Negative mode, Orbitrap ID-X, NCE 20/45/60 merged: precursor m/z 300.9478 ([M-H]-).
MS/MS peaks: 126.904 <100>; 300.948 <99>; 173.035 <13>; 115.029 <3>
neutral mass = 301.9552
formula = C9H7IN2O2
smiles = n1[nH]c(I)c2c(C(=O)OC)cccc12
